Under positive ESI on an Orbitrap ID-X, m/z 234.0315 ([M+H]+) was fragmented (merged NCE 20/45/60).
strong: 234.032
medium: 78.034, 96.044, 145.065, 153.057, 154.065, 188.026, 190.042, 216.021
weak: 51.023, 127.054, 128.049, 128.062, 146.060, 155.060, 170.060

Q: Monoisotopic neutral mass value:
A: 233.0244
Q: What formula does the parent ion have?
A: C12H9ClNO2+
Q: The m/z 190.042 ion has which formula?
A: C11H9ClN+
Q: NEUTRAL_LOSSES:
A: CO2 (carbon dioxide) to 190.042, CH2O2 (formic acid (or H2O + CO)) to 188.026
Q: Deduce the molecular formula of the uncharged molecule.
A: C12H8ClNO2
Q: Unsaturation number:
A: 9
Q: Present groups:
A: carboxylic acid; benzene ring; pyridine; aryl chloride
Q: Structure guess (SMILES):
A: O=C(O)c1cc(-c2ccccn2)ccc1Cl
